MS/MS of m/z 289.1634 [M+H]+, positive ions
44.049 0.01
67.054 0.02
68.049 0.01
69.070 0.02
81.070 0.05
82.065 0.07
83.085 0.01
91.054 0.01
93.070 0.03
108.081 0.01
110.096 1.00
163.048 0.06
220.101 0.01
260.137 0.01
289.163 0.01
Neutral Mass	288.1562
Candidate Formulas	C13H19F3N4 (-0.2 ppm), C11H16N10 (+0.6 ppm), C15H25FO2S (+0.7 ppm), C10H20F4N4O (-4.2 ppm), C18H24OS (+4.6 ppm); 8 CHNOPSFCl formulas within 5 ppm
Formula	C13H19F3N4
Fragments	163.048 C6H6F3N2+; 110.096 C7H12N+; 82.065 C5H8N+
Groups	secondary amine, pyrrolidine, pyrazole, trifluoromethyl
Smiles	Cn1nc(C(F)(F)F)cc1CNC1CCNC12CCC2
Instrument	Orbitrap ID-X
Collision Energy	NCE 30
